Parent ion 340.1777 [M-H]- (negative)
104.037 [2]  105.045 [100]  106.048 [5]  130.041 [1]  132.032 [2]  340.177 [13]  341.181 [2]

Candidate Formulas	C18H23N5O2 (-0.6 ppm), C18H31NOS2 (+0.8 ppm), C15H27ClF3N3 (+1.2 ppm), C11H28N5O5P (+6.4 ppm), C10H28ClN9S (-8.0 ppm); 29 CHNOPSFCl formulas within 10 ppm
Formula	C18H23N5O2
Fragments	105.045 C6H5N2-
Rdbe	10
Smiles	CCn1nccc1C1OCCCC1CNC(=O)c1cc(C#N)[nH]c1C
Name	5-cyano-N-{[(2R,3S)-2-(1-ethyl-1H-pyrazol-5-yl)oxan-3-yl]methyl}-2-methyl-1H-pyrrole-3-carboxamide
Instrument	Bruker timsTOF Pro 2
Collision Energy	40 eV
Ccs	187.9
